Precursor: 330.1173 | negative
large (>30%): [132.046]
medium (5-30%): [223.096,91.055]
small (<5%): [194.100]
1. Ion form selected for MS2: [M-H]-
2. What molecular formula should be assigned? C18H21NO3S
3. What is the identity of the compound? N-{3-[(2-methoxyethanesulfinyl)methyl]phenyl}-3-methylbenzamide
4. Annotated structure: COCCS(=O)Cc1cccc(NC(=O)c2cccc(C)c2)c1
5. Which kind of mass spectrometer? Bruker timsTOF Pro 2
6. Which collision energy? 60 eV
7. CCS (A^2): 183.3
